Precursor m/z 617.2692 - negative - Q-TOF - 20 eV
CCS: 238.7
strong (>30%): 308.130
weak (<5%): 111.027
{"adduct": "[2M-H]-", "neutral_mass": "309.1376", "formula": "C16H20FNO4", "precursor_ion": "C32H39F2N2O8-"}
